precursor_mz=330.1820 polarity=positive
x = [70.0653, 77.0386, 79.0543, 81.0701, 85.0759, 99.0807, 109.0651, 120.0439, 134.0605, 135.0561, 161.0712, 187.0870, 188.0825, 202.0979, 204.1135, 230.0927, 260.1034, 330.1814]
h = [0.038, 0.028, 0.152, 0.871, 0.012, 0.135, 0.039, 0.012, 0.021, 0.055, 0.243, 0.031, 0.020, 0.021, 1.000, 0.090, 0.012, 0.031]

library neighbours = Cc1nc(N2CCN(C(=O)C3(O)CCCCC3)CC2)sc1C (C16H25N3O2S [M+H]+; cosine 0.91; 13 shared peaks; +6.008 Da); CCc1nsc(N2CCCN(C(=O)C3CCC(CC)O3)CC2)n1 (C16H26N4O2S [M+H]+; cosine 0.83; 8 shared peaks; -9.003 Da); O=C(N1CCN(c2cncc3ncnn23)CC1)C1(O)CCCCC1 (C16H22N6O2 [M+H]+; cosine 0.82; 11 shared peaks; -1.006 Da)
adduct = [M+H]+
formula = C18H23N3O3
smiles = CC1(C)CCC(C(=O)N2CCN(c3nc4ccccc4o3)CC2)O1
instrument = Bruker timsTOF Pro 2
collision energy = 40 eV
ccs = 176.5
